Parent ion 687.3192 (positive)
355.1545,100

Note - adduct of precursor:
[2M+Na]+
Assigned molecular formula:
C17H21FN4O2
Index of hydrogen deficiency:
9
Instrument:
Bruker timsTOF Pro 2
Energy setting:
20 eV
CCS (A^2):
247.7
